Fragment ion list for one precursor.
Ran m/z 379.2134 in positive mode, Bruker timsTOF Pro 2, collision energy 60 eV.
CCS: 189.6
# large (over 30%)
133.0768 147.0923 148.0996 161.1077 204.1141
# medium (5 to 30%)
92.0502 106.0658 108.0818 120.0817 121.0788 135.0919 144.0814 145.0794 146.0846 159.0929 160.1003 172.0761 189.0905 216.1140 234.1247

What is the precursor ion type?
[M+H]+
For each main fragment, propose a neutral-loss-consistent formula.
204.1141 C11H14N3O+, 161.1077 C10H13N2+, 160.1003 C10H12N2+, 148.0996 C9H12N2+, 147.0923 C9H11N2+, 146.0846 C9H10N2+, 144.0814 C10H10N+, 133.0768 C8H9N2+
Candidate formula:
C22H26N4O2
Key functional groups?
amide, benzene ring, indole, imidazole
What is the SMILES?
Cn1cnc2c1CCN(C(=O)Cc1cc3ccccc3n1C)C21CCOCC1
